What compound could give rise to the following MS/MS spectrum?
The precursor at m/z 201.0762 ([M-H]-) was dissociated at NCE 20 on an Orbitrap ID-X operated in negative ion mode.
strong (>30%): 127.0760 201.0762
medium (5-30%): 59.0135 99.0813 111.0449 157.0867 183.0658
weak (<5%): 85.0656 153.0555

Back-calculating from [M-H]-, 201.0762 + 1.0073 yields a neutral mass of 202.0835 Da.
Within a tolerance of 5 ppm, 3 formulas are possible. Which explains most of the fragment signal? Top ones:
C9H14O5 -3.2 ppm, 100%
C5H10F4N4 -3.4 ppm, 0%
C10H15FOS +3.5 ppm, 5%
Evidence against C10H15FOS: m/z 127.0760 is matched only by C7H11O2- from C9H14O5.
Assigned: C9H14O5; ppm error -3.2; rings + double bonds 3.
Sub-formulas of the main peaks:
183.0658 C9H11O4-, loss of water (H2O)
157.0867 C8H13O3-, loss of carbon dioxide (CO2)
127.0760 C7H11O2-, loss of C2H2O3
99.0813 C6H11O-, loss of C3H2O4
59.0135 C2H3O2-, loss of C7H10O3; acetate or sugar cross-ring ion
Matched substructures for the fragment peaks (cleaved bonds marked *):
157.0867 *C1(C(C)(O)CC)COC(=O)C1
Based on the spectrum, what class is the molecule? Lactones / Gamma butyrolactones
Formula C9H14O5 - structure CCC(C)(O)C1(C(=O)O)COC(=O)C1.
